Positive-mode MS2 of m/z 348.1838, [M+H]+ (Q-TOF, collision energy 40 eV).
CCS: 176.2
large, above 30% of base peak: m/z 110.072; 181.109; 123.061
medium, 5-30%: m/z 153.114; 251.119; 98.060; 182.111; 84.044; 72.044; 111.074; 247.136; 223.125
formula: C17H22FN5O2
fragments: 181.109 C8H13N4O+, 123.061 C8H8F+, 110.072 C5H8N3+
groups: amide, tertiary amine, benzene ring, morpholine, aryl fluoride
smiles: Cc1n[nH]c(C2CN(CC(=O)NCCc3ccc(F)cc3)CCO2)n1
